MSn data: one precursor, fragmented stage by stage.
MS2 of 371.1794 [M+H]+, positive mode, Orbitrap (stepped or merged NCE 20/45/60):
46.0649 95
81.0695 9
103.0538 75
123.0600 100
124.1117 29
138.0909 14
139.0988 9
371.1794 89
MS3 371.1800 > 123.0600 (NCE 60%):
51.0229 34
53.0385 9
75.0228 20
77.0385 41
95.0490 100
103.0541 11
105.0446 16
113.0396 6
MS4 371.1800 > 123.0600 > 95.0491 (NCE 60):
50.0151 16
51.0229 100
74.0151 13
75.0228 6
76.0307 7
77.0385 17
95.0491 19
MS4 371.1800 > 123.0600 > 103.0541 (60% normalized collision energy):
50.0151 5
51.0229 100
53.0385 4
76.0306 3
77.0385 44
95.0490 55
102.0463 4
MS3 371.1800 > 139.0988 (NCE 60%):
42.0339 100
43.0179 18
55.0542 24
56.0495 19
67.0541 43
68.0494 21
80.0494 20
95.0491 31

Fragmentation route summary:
C18H28FN2O3S+ -(C10H20N2O3S)-> C8H8F+ -(FH)-> C8H7+
C18H28FN2O3S+ -(C10H15FNO2S)-> C8H13NO+
formula: C18H27FN2O3S
smiles: CN(C)C1CCC2C(C1)OCCN2S(=O)(=O)CCc1ccc(F)cc1
